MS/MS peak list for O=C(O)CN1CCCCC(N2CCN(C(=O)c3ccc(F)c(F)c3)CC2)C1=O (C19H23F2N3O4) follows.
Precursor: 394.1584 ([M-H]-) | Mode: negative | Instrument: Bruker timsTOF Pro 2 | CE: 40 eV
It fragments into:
113.0205:76[C6H3F2-] 149.1080:13[C9H13N2-] 156.0275:48[C7H4F2NO-] 167.1187:21[C9H15N2O-] 182.0424:29[C9H6F2NO-] 199.0696:13[C9H9F2N2O-] 225.0849:100[C11H11F2N2O-] 281.1128:26 322.1739:10[C17H22F2N3O-] 350.1701:42[C18H22F2N3O2-] 366.1637:12[C18H22F2N3O3-] 394.1600:9[C19H22F2N3O4-]
